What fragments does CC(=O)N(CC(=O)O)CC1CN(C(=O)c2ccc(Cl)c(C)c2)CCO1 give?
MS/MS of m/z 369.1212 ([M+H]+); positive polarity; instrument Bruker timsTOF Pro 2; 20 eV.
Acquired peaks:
327.111 | 999
369.121 | 499
153.011 | 194
281.106 | 187
199.108 | 157
351.112 | 108
171.113 | 89
252.079 | 57
114.056 | 41
323.117 | 33
238.064 | 30
196.053 | 27
